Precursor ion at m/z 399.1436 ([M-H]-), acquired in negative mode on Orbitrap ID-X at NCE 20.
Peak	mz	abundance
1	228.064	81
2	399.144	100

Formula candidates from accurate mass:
C15H21FN6O6 (+0.5 ppm), C21H19F3N4O (-0.5 ppm), C11H25F5N6S2 (+1.6 ppm), C23H23ClF2N2 (-2.3 ppm), C10H22ClFN10O4 (+2.7 ppm); 66 CHNOPSFCl formulas within 5 ppm
What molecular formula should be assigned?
C21H19F3N4O
What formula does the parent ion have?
C21H18F3N4O-
Formula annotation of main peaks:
228.064 C11H9F3NO-
Which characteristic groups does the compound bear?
amide; benzene ring; trifluoromethyl
Tentative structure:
Cc1nc(C(NC(=O)C2CC2c2ccc(C(F)(F)F)cc2)c2ccccc2)n[nH]1
